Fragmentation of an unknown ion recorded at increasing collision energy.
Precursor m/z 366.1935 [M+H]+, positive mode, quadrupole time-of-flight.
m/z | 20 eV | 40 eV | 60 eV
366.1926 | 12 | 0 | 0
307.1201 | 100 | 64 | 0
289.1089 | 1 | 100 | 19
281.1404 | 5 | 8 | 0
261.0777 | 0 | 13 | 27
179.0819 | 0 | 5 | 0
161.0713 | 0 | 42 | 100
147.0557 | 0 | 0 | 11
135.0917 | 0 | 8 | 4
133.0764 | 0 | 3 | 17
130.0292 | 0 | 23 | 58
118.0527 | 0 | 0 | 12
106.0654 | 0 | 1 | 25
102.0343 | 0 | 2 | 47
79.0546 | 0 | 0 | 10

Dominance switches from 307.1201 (C17H15N4O2+) to 161.0713 (C9H9N2O+) across the collision energy range.
1. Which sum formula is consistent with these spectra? C20H23N5O2
2. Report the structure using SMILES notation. CC(C)NC(=O)c1cnn2c1CC(CNC(=O)c1ccc(C#N)cc1)CC2
3. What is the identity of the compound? 5-{[(4-cyanophenyl)formamido]methyl}-N-(propan-2-yl)-4H,5H,6H,7H-pyrazolo[1,5-a]pyridine-3-carboxamide
